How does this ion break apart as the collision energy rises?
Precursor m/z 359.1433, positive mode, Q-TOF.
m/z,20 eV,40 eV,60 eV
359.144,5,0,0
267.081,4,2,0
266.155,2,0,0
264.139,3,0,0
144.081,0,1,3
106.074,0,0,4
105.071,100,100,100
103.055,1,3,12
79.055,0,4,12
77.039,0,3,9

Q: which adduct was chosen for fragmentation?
[M+H]+
Note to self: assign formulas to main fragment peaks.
105.071 C8H9+, 103.055 C8H7+, 79.055 C6H7+
Assigned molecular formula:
C19H22N2O3S
Deduced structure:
Cc1ccc(CN(C)S(=O)(=O)c2ccc(N3CCCC3=O)cc2)cc1
